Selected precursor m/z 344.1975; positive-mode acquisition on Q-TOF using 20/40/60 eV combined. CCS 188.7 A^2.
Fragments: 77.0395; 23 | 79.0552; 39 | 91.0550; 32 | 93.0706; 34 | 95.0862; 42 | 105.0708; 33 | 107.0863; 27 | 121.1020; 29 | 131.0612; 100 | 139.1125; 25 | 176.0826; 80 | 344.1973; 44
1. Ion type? [M+H]+
2. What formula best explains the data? C19H25N3O3
3. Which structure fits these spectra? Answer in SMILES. OCC1(C(NC(=O)CNc2ccc(C#N)cc2)C2CC2)CCOCC1
